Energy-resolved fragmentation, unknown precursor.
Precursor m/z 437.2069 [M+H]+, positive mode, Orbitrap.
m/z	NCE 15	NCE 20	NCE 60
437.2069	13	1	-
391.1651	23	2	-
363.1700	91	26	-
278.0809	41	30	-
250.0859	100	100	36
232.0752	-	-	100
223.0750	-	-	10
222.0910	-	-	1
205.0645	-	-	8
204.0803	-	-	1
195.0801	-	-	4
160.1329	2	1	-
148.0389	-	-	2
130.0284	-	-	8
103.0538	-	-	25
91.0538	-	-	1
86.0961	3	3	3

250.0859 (C16H12NO2+) rules the low-energy spectrum, and 232.0752 (C16H10NO+) rules the high-energy one.
Q: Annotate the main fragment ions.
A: 391.1651 C23H23N2O4+, 363.1700 C22H23N2O3+, 278.0809 C17H12NO3+, 250.0859 C16H12NO2+, 232.0752 C16H10NO+, 103.0538 C8H7+
Q: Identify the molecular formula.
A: C25H28N2O5
Q: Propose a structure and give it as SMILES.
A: CCOC(=O)C(CC(C)C)NC(=O)C(Cc1ccccc1)N1C(=O)c2ccccc2C1=O
